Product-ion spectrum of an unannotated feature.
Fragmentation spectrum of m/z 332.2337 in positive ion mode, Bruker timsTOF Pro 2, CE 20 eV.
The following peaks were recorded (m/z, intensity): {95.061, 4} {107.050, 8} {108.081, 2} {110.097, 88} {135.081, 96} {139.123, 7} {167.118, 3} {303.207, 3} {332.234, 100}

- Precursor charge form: [M+H]+
- What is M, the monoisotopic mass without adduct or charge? 331.2260
- Formula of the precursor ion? C19H30N3O2+
- For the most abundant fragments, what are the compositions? 135.081 C9H11O+; 110.097 C7H12N+; 107.050 C7H7O+
- Can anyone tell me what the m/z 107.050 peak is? C7H7O+
- Which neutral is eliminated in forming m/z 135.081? C10H19N3O
- Class-specific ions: 107.050 = hydroxybenzyl
- What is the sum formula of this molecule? C19H29N3O2
- Calculate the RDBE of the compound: 7
- List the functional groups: amide; secondary amine; benzene ring; pyrrolidine
- Write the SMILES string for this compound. CCOc1ccc(CN(C)C(=O)CNC2CCNC23CCC3)cc1
- Proper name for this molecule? 2-({5-azaspiro[3.4]octan-8-yl}amino)-N-[(4-ethoxyphenyl)methyl]-N-methylacetamide
